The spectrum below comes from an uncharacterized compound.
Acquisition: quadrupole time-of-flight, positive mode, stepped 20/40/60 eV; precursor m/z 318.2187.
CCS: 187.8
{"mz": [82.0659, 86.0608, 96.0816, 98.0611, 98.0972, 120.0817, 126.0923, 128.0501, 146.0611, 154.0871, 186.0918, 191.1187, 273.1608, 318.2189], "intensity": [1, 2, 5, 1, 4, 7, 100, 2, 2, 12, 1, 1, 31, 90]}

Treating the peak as [M+H]+ leaves a neutral of 318.2187 - 1.0073 = 317.2114 Da.
Within 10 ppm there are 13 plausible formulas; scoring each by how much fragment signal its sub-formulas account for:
C15H28FN3O3 -0.1 ppm, 92%
C18H27N3O2 +3.5 ppm, 100%
C11H24FN9O +8.3 ppm, 97%
Fragment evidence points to C18H27N3O2; deviation +3.5 ppm, 7 rings plus double bonds.
Interpretation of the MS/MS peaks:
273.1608 C16H21N2O2+, loss of dimethylamine or ethylamine (C2H7N)
154.0871 C8H12NO2+, loss of C10H16N2
126.0923 C7H12NO+, loss of C11H16N2O
120.0817 C8H10N+, loss of C10H18N2O2
98.0972 C6H12N+, loss of C12H16N2O2
96.0816 C6H10N+, loss of C12H18N2O2
Interpreted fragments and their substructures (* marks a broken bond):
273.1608 *CCc1ccc(NC(=O)C2(N3CCOCC3)CC2)cc1
154.0871 *C(=O)C1(N2CCOCC2)CC1
126.0923 *C1(N2CCOCC2)CC1
120.0817 *CCc1ccc(N*)cc1
The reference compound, CN(C)CCc1ccc(NC(=O)C2(N3CCOCC3)CC2)cc1, has the formula C18H27N3O2.
